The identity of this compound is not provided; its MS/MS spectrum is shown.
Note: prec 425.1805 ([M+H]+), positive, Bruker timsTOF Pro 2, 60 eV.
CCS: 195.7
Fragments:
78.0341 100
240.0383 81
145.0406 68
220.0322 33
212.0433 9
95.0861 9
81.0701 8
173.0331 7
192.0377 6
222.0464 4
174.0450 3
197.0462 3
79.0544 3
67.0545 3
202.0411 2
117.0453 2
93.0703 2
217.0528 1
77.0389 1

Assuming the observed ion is [M+H]+, M is 425.1805 - 1.0073 = 424.1732 Da.
Elemental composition C20H23F3N4O3 (+2.4 ppm, RDBE 10), picked from 170 formulas within 10 ppm.
What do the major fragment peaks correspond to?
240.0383 C10H5F3N3O+, loss of C10H19NO2
220.0322 C10H4F2N3O+, loss of C10H20FNO2
212.0433 C9H5F3N3+, loss of C11H19NO3
192.0377 C6H5F3N3O+, loss of C14H19NO2
95.0861 C7H11+, loss of C13H13F3N4O3
81.0701 C6H9+, loss of C14H15F3N4O3
78.0341 C5H4N+, loss of C15H20F3N3O3
Structural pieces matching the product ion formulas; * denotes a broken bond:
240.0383 *C(=O)c1cnn(-c2ccccn2)c1C(F)(F)F
212.0433 *c1cnn(-c2ccccn2)c1C(F)(F)F
78.0341 *c1ccccn1
Match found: C20H23F3N4O3 / CCOC(=O)CCC1CCCN(C(=O)c2cnn(-c3ccccn3)c2C(F)(F)F)C1
